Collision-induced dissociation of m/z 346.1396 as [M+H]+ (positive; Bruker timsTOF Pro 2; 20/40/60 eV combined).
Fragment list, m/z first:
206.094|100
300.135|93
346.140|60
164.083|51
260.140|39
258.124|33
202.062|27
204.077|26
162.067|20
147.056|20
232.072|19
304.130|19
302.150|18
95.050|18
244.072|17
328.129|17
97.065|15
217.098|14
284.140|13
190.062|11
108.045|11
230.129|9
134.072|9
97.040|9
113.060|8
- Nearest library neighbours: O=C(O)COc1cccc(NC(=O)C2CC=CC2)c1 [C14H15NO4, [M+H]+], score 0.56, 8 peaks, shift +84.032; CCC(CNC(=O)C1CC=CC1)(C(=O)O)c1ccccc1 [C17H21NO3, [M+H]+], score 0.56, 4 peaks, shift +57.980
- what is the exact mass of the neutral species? 345.1325
- Formula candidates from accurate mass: C17H19N3O5 (-0.4 ppm), C23H17F2N (-1.7 ppm), C11H20N7O4P (+2.6 ppm), C12H22F3N3O3S (-3.1 ppm), C14H26ClF2NO2S (-5.1 ppm); 65 CHNOPSFCl formulas within 10 ppm
- Assigned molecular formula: C17H19N3O5
- Assigned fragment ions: 300.135 C16H18N3O3+, 206.094 C10H12N3O2+, 164.083 C8H10N3O+
- What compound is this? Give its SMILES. c1cc(NC(=O)C2(C(=O)O)CC2(C)C)ccc1OCc1noc(C)n1
